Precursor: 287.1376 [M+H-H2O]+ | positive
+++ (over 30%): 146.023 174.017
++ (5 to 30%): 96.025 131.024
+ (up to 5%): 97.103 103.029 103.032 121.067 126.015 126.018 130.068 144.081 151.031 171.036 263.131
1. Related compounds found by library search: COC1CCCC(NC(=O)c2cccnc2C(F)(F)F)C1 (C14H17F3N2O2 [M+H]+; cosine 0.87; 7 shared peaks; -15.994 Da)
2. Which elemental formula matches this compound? C14H19F3N2O2
3. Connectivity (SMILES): CCC(C)(CNC(=O)c1cccnc1C(F)(F)F)C(C)O
4. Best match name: N-(2-ethyl-3-hydroxy-2-methylbutyl)-2-(trifluoromethyl)pyridine-3-carboxamide
5. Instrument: Bruker timsTOF Pro 2
6. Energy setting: 40 eV
7. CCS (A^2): 163.8
